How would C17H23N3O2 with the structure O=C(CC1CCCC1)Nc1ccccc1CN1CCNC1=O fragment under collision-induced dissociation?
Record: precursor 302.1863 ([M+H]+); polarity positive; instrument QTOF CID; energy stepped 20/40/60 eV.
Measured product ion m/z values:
Product m/z       RelativeIntensity assignment
-----------------------------------------------------
77.0388           2                 C6H5+
79.0546           3                 C6H7+
83.0858           7                 C6H11+
99.0561           21                C4H7N2O+
106.0660          100               C7H8N+
192.1140          22                C10H14N3O+
216.1390          9                 C14H18NO+
302.1867          5                 C17H24N3O2+
CCS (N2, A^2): 173.4
